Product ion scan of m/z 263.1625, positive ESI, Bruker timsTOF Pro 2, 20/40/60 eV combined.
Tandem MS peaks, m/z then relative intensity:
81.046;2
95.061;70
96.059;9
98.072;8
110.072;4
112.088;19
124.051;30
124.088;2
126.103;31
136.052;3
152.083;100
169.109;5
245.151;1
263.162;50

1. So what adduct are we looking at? [M+H]+
2. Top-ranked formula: C12H18N6O
3. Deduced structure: CCc1cc(NC(=O)NCCc2cn[nH]c2)nn1C
4. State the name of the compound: 3-(5-ethyl-1-methyl-1H-pyrazol-3-yl)-1-[2-(1H-pyrazol-4-yl)ethyl]urea
